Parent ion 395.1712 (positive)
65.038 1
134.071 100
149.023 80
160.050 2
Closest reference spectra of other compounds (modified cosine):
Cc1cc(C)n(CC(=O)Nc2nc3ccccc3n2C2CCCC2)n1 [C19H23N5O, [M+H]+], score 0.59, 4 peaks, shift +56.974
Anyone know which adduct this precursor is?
[M+H]+
Give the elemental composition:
C21H22N4O4
Which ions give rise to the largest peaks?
149.023 C8H5O3+, 134.071 C7H8N3+
To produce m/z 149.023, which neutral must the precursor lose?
C13H18N4O
Structure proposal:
CCC(C)C(NC(=O)c1ccc2c(c1)OCO2)C(=O)Nc1nc2ccccc2[nH]1
Name:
N-(1H-1,3-BENZODIAZOL-2-YL)-2-[(2H-1,3-BENZODIOXOL-5-YL)FORMAMIDO]-3-METHYLPENTANAMIDE
MS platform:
Orbitrap ID-X
Energy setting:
60% (normalized)
